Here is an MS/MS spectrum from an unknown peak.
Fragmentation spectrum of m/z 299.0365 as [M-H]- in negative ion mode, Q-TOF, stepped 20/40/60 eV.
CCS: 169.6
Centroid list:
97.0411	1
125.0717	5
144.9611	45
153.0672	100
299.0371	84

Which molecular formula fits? C13H14Cl2N2O2
Putative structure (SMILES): C(NC(=O)c1cccc(Cl)c1Cl)C1CCCC(=O)N1
